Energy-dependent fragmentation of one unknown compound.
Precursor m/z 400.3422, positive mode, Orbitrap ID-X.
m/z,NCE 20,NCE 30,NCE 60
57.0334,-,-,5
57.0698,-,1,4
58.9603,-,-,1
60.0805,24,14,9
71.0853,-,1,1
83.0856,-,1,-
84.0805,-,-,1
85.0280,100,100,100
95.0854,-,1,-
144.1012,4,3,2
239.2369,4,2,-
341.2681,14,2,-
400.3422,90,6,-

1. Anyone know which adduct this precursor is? [M]+
2. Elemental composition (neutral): C23H46NO4+
3. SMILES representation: C(CCCCCCCCCC)CCCCC(=O)OC(CC(=O)O)C[N+](C)(C)C
4. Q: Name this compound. L-Palmitoylcarnitine
